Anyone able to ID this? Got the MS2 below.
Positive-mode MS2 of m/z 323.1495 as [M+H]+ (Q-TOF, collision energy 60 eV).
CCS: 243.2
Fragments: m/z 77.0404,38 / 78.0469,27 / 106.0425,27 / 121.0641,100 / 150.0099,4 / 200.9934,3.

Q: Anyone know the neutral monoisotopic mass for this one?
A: 322.1430
Q: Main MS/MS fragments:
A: 121.0641 C8H9O+; 78.0469 C6H6+; 77.0404 C6H5+
Q: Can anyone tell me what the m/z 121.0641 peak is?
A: C8H9O+
Q: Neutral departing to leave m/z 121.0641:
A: C10H10N4O
Q: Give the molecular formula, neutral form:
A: C18H18N4O2
Q: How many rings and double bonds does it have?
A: 12
Q: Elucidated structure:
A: n12cccnc1nc(C(=O)N(CC=C)Cc1ccc(OC)cc1)c2
